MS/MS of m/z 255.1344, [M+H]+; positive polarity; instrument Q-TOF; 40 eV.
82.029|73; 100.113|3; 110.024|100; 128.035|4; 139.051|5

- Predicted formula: C12H18N2O4
- Give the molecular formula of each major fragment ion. 139.051 C6H7N2O2+, 110.024 C5H4NO2+, 82.029 C4H4NO+
- SMILES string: o1cnc(C)c1C(=O)N(CC(=O)O)CC(C)(C)C
